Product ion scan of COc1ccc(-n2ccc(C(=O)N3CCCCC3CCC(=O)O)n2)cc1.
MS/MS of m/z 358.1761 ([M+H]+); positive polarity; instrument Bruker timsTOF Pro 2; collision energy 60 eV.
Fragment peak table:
mz:201.0667 | ab:488 | ion:C11H9N2O2+ / mz:186.0434 | ab:64 | ion:C10H6N2O2+ / mz:173.0727 | ab:60 | ion:C10H9N2O+ / mz:158.0480 | ab:1000 | ion:C9H6N2O+ / mz:157.0401 | ab:64 | ion:C9H5N2O+ / mz:146.0608 | ab:83 | ion:C9H8NO+ / mz:142.0534 | ab:545 | ion:C9H6N2+ / mz:141.0457 | ab:157 | ion:C9H5N2+ / mz:130.0533 | ab:563 | ion:C8H6N2+ / mz:129.0457 | ab:145 | ion:C8H5N2+ / mz:103.0421 | ab:63
